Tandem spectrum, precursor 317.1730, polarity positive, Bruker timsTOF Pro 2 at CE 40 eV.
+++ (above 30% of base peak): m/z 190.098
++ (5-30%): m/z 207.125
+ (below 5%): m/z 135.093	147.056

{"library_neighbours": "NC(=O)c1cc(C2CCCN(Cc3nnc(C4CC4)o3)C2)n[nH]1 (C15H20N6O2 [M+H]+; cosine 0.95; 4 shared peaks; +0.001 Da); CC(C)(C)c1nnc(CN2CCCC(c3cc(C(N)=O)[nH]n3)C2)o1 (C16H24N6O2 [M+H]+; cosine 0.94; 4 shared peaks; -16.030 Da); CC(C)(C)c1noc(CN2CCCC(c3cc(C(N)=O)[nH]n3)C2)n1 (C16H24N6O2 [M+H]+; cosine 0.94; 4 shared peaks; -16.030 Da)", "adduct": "[M+H]+", "formula": "C15H20N6O2", "precursor_ion": "C15H21N6O2+", "name": "3-{1-[(3-cyclopropyl-1,2,4-oxadiazol-5-yl)methyl]piperidin-3-yl}-1H-pyrazole-5-carboxamide", "smiles": "c1(CN2CCCC(c3cc(C(N)=O)[nH]n3)C2)nc(C2CC2)no1"}
